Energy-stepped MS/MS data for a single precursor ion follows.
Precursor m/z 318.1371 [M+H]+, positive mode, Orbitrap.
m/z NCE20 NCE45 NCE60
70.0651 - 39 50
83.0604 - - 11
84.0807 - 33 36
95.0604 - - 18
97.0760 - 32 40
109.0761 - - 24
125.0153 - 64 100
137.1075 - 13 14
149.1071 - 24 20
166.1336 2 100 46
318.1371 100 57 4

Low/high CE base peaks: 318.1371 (C17H21ClN3O+) / 125.0153 (C7H6Cl+).
1. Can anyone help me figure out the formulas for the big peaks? 166.1336 C9H16N3+; 149.1071 C9H13N2+; 137.1075 C8H13N2+; 125.0153 C7H6Cl+; 109.0761 C6H9N2+; 97.0760 C5H9N2+; 95.0604 C5H7N2+; 84.0807 C5H10N+
2. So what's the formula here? C17H20ClN3O
3. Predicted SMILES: Cn1cncc1C1CCCN(C(=O)Cc2ccccc2Cl)C1
